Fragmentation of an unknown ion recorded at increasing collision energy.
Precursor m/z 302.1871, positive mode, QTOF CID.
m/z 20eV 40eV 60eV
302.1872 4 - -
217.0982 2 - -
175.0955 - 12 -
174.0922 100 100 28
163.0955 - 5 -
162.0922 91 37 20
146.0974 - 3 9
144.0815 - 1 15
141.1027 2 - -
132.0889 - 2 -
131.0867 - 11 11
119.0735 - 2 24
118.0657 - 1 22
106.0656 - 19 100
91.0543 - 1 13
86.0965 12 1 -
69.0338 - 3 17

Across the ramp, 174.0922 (C11H12NO+) is the base peak at the low end and 106.0656 (C7H8N+) at the high end.
adduct	[M+H]+
fragments	174.0922 C11H12NO+; 162.0922 C10H12NO+; 144.0815 C10H10N+; 131.0867 C10H11+; 119.0735 C8H9N+; 118.0657 C8H8N+; 106.0656 C7H8N+; 91.0543 C7H7+
formula	C17H23N3O2
smiles	O=C(NCc1ccc(N2CCCC2=O)cc1)NC1CCCC1
